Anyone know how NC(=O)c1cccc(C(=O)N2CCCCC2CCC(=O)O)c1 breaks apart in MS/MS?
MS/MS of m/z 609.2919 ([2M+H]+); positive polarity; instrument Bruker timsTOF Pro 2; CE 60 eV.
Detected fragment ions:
high, above 30% of base peak: 148.0401
mid, 5-30%: 120.0464,140.1078,166.0501,288.1264
low, below 5%: 149.0229
